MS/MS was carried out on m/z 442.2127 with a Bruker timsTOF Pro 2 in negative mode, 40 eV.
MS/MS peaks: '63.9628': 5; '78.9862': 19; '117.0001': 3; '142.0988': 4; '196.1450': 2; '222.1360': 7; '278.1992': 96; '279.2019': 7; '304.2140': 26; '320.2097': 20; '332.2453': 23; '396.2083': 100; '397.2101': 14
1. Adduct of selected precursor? [M+HCOO]-
2. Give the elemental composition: C18H31N5O3S
3. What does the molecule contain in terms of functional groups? amide, tertiary amine, piperazine, pyrazole
4. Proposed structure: CC(C)(C)n1cc(CN2CCN(CC(=O)NC3CCS(=O)(=O)C3)CC2)cn1
5. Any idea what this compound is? 2-{4-[(1-tert-butyl-1H-pyrazol-4-yl)methyl]piperazin-1-yl}-N-(1,1-dioxo-1lambda6-thiolan-3-yl)acetamide
